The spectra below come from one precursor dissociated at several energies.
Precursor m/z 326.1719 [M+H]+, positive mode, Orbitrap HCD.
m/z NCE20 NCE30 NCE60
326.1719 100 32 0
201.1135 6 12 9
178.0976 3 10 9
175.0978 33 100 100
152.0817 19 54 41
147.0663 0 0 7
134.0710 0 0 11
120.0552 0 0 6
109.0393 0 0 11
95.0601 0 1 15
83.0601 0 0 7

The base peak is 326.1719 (C16H20N7O+) when the collision energy is low and 175.0978 (C9H11N4+) when it is high.
Peak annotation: 201.1135 C11H13N4+, 175.0978 C9H11N4+, 152.0817 C7H10N3O+, 134.0710 C7H8N3+, 109.0393 C5H5N2O+. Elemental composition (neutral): C16H19N7O. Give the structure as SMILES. COc1ccnc(N2CCN(c3nccn4nc(C)cc34)CC2)n1. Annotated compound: 4-methoxy-2-(4-{2-methylpyrazolo[1,5-a]pyrazin-4-yl}piperazin-1-yl)pyrimidine.
